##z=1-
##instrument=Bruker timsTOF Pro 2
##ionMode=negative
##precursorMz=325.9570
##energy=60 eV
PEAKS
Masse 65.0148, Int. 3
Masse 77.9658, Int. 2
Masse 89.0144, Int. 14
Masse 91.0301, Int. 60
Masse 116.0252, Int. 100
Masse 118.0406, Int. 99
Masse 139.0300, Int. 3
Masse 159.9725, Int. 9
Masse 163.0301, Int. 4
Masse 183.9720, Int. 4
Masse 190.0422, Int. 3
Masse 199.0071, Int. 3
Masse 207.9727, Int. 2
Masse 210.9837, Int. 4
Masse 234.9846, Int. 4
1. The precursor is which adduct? [M-H]-
2. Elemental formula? C12H7Cl2N3O2S
3. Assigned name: 3,4-dichloro-N-(5-cyanopyridin-2-yl)benzene-1-sulfonamide
4. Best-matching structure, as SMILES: C(#N)c1ccc(NS(=O)(=O)c2ccc(Cl)c(Cl)c2)nc1
